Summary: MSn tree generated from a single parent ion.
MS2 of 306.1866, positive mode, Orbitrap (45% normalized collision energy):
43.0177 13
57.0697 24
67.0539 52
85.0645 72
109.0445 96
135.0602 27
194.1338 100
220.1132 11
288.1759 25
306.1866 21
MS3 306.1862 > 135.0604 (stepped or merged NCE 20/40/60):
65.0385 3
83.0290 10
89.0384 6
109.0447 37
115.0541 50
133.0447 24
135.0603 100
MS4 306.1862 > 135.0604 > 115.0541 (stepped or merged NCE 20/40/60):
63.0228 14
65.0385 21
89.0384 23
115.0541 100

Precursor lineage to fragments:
C18H25FNO2+ -(C9H17NO2)-> C9H8F+ -(FH)-> C9H7+
Which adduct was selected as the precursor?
[M+H]+
Give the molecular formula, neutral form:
C18H24FNO2
2D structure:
c1(F)ccc(C2CCCCN(C(=O)C3CCOCC3)C2)cc1
